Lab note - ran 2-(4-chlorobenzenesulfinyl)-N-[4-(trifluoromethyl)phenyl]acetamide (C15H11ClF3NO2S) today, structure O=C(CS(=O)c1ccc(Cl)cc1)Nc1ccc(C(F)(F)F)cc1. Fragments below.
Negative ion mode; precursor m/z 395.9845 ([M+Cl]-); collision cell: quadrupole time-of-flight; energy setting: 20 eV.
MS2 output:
high | 360.007
mid | 172.987 188.999 270.030 270.035 271.032
CCS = 180.1
